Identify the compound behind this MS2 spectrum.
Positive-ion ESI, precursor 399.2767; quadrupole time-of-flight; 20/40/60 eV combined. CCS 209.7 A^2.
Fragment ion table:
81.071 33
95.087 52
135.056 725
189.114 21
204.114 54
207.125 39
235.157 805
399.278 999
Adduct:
[M+H]+
What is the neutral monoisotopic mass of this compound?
398.2682
Give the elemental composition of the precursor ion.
C23H35N4O2+
Note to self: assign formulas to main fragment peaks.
235.157 C12H19N4O+; 204.114 C11H14N3O+; 135.056 C7H7N2O+
What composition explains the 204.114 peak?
C11H14N3O+
Which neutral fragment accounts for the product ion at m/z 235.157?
C11H16O
Neutral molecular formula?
C23H34N4O2
Calculate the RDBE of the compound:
9
Which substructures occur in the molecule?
amide; pyrrolidine; pyrazole
SMILES:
CN(C(=O)C1CCC(C2CCC2)CC1)C1CCN(C(=O)c2cc3n(n2)CCC3)C1
